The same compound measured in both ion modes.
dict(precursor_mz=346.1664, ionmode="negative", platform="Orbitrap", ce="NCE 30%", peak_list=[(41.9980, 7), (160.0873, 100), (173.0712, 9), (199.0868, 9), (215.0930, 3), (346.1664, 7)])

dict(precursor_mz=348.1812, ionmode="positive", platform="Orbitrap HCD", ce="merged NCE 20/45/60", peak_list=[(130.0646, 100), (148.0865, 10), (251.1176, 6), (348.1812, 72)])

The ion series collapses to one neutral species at 347.1737 from 346.1664 as [M-H]-; 347.1739 from 348.1812 as [M+H]+.
Q: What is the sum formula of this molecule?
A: C20H21N5O
Q: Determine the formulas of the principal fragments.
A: from the [M-H]- precursor, 215.0930 C11H11N4O-; 199.0868 C12H11N2O-; 173.0712 C10H9N2O-; 160.0873 C9H10N3-; 41.9980 CNO-
Q: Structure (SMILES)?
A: Cc1cc2ncc(CCCNC(=O)Cn3ccc4ccccc43)cn2n1
